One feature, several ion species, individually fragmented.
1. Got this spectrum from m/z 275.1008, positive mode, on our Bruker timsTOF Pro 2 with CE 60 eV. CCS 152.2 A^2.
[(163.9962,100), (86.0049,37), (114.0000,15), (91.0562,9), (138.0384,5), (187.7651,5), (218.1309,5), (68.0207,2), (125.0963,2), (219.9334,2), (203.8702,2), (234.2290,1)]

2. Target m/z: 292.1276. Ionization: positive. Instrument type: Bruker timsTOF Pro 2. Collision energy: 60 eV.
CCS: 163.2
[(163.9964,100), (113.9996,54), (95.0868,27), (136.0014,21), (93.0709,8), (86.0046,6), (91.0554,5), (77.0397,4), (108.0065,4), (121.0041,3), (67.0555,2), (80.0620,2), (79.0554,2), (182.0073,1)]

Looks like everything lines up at 291.1201 from 275.1008 as [M+H-NH3]+, 291.1203 from 292.1276 as [M+H]+ neutral.
- MolecularFormula: C12H16F3N3O2
- Label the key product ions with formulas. from the [M+H-NH3]+ precursor, 163.9962 C5HF3NO2+
- Library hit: N-[(1-aminocyclohexyl)methyl]-5-(trifluoromethyl)-1,3-oxazole-4-carboxamide
- Report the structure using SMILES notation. NC1(CNC(=O)c2ncoc2C(F)(F)F)CCCCC1
